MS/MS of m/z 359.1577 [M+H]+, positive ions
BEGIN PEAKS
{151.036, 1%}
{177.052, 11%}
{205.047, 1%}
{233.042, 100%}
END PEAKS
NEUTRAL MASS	358.1493
FORMULA	C20H20F2N2O2
FRAGMENTS	233.042 C13H7F2O2+, 177.052 C11H7F2+
GROUPS	amide; secondary amine; benzene ring; pyrrolidine; aryl fluoride
SMILES	O=C(c1ccc(Oc2ccc(F)cc2F)cc1)N1C2CCNCC1CC2
INSTRUMENT	Bruker timsTOF Pro 2
COLLISION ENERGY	40 eV
CCS	189.7
